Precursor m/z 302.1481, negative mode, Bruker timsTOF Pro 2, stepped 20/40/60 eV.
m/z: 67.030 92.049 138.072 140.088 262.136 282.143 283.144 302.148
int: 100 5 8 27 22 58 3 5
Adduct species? [M-H]-. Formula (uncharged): C14H20F3N3O. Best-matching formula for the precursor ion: C14H19F3N3O-. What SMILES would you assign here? O=C(CCn1cccn1)NC1CCCCC1CC(F)(F)F.
